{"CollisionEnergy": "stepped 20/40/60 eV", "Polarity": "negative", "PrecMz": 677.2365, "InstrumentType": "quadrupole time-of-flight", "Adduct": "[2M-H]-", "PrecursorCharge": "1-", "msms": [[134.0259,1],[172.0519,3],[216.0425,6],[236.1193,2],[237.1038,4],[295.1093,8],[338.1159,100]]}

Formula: C18H17N3O4
Smiles: Cc1ccc(C)c(OCC(=O)Nc2cccc(-c3noc(=O)[nH]3)c2)c1
